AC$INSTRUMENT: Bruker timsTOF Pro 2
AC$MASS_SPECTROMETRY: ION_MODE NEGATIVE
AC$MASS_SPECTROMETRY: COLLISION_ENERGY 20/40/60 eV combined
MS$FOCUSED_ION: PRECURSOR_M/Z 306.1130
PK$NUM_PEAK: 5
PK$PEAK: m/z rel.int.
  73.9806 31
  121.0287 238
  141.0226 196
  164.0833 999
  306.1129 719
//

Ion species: [M-H]-. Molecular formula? C14H18ClN5O. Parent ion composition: C14H17ClN5O-. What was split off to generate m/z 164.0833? C6H7ClN2. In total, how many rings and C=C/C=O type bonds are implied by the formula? 8. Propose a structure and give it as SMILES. CCCCc1cc(NC(=O)c2[nH]nc(C3CC3)c2Cl)[nH]n1.
